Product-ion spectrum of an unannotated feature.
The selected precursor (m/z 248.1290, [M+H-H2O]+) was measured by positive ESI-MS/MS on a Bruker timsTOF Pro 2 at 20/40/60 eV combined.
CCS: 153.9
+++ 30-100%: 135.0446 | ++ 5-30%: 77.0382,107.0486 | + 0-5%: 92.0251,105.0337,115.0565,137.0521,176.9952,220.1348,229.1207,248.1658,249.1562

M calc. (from [M+H-H2O]+): 248.1290 + 17.0033 = 265.1323 Da
Got 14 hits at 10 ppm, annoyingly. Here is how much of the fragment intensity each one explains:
C7H19N7O2S +0.7 ppm, 90%
C14H19NO4 +3.3 ppm, 93%
C7H16FN7O3 +9.1 ppm, 90%
The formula C14H19NO4 best accounts for the observed fragments, at +3.3 ppm and RDBE 6.
Peak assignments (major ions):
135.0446 C8H7O2+, loss of C6H11NO; methylenedioxybenzyl or methoxybenzoyl
107.0486 C7H7O+, loss of C7H11NO2
105.0337 C7H5O+, loss of C7H13NO2; benzoyl
77.0382 C6H5+, loss of C8H13NO3; phenyl
Which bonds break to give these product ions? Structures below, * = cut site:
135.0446 *C(=O)c1ccc(OC)cc1
107.0486 *c1ccc(OC)cc1
105.0337 *c1ccc(OC)cc1
77.0382 *c1ccc(*)cc1
Name: 2-[(4-methoxyphenyl)formamido]-3,3-dimethylbutanoic acid; Formula: C14H19NO4; SMILES: COc1ccc(C(=O)NC(C(=O)O)C(C)(C)C)cc1
